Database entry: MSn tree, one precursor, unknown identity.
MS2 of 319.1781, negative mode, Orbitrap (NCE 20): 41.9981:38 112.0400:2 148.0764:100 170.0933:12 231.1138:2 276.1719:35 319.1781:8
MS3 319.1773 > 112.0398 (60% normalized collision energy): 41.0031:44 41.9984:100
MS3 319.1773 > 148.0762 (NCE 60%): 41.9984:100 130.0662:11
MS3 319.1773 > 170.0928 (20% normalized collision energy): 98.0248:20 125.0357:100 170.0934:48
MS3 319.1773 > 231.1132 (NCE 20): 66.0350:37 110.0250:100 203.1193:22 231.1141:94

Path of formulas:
C16H23N4O3- -(C11H17N3O)-> C5H6NO2-
C16H23N4O3- -(C7H13N3O2)-> C9H10NO-
C16H23N4O3- -(C9H11NO)-> C7H12N3O2-
C16H23N4O3- -(C3H8N2O)-> C13H15N2O2-
Precursor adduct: [M-H]-
Formula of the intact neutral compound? C16H24N4O3
Top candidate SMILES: CC(NC(=O)CNC(C)(C(N)=O)c1ccccc1)C(=O)N(C)C
